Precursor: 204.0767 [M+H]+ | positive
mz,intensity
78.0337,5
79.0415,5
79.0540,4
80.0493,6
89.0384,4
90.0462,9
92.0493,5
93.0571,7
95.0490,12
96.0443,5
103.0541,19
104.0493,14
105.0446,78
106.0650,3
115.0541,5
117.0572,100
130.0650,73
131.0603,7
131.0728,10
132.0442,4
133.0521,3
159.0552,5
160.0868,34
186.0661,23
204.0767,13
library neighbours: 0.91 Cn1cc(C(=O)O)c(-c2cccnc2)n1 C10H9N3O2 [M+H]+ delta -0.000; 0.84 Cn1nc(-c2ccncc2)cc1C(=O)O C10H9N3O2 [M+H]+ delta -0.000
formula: C10H9N3O2
smiles: Cn1cc(C(=O)O)c(-c2ccncc2)n1
instrument: Orbitrap ID-X
collision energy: 60% (normalized)
